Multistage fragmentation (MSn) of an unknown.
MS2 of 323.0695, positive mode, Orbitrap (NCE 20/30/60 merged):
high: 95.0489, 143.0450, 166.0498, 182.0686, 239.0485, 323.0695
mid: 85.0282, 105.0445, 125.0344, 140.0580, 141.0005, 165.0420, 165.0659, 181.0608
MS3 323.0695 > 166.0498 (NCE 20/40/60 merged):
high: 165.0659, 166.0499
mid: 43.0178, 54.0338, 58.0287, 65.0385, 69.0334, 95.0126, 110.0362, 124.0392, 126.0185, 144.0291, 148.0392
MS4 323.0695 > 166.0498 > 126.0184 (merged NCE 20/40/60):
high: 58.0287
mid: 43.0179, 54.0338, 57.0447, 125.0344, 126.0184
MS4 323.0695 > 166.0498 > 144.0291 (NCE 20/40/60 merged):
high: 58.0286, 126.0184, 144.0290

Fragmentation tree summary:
C14H15N2O5S+ -(C6H7NO2S)-> C8H8NO3+ -(C3H4)-> C5H4NO3+
Name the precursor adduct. [M+H]+
Formula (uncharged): C14H14N2O5S
2D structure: CC(=NNS(=O)(=O)c1ccccc1)c1c(O)cc(C)oc1=O
